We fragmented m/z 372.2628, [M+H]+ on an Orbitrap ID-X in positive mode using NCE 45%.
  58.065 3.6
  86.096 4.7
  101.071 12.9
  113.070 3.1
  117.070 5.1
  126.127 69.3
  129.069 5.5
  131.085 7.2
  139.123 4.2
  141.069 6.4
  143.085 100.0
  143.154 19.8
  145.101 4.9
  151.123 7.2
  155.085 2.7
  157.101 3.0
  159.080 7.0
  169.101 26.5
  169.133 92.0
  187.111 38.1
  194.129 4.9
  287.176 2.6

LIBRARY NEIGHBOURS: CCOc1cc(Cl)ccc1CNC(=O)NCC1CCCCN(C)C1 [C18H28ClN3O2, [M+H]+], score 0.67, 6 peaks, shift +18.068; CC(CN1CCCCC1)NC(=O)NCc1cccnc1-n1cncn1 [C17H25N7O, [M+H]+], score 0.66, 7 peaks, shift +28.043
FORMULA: C22H33N3O2
FRAGMENTS: 169.133 C9H17N2O+; 143.085 C11H11+; 126.127 C8H16N+
GROUPS: tertiary amine; urea; benzene ring; piperidine
SMILES: CC(CN1CCCCC1)NC(=O)NC1c2ccccc2CC12CCOCC2
